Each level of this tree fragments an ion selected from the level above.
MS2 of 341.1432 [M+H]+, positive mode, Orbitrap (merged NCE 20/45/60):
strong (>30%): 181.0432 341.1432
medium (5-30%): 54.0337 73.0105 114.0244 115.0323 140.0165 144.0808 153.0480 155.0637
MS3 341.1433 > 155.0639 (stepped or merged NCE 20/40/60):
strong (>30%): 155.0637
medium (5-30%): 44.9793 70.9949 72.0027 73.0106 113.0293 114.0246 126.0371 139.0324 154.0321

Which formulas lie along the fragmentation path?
C18H21N4OS+ -(C11H10N2O)-> C7H11N2S+
Formula: C18H20N4OS
Class: Indoles and derivatives / Indoles
Smiles: Cc1nc(NC2CC2)sc1C(=O)NCCc1c[nH]c2ccccc12
